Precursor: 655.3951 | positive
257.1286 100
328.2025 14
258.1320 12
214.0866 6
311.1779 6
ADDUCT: [2M+H]+
FORMULA: C19H25N3O2
FRAGMENTS: 328.2025 C19H26N3O2+; 257.1286 C15H17N2O2+; 214.0866 C13H12NO2+
GROUPS: amide, secondary amine, benzene ring, piperazine
SMILES: CC(C)c1oc(-c2ccccc2)nc1C(=O)N1CCNC(C)(C)C1
INSTRUMENT: Bruker timsTOF Pro 2
COLLISION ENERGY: 60 eV
CCS: 273.2
